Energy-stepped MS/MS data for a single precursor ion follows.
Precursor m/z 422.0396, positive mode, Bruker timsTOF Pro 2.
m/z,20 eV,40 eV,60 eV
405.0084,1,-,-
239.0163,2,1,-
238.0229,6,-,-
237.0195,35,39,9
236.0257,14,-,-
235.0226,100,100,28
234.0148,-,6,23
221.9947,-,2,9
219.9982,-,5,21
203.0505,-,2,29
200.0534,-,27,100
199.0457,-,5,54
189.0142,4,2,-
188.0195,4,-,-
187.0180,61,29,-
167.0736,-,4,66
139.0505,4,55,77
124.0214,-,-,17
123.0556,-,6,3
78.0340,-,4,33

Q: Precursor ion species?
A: [M+H]+
Q: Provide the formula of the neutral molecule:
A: C18H16ClN3O3S2
Q: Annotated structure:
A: c1(S(=O)(=O)Nc2ccccc2Sc2ccc(Cl)cc2)cc(C(N)=O)n(C)c1
Q: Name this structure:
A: 4-({2-[(4-chlorophenyl)sulfanyl]phenyl}sulfamoyl)-1-methyl-1H-pyrrole-2-carboxamide
